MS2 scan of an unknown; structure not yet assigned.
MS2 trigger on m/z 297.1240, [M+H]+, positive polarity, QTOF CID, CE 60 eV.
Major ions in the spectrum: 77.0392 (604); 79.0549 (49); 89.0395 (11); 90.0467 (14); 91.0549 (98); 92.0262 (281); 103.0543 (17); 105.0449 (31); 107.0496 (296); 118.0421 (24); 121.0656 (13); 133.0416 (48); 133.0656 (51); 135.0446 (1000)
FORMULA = C17H16N2O3
NAME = 2-(4-methoxyphenyl)-5-[(3-methylphenoxy)methyl]-1,3,4-oxadiazole
SMILES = COc1ccc(-c2nnc(COc3cccc(C)c3)o2)cc1
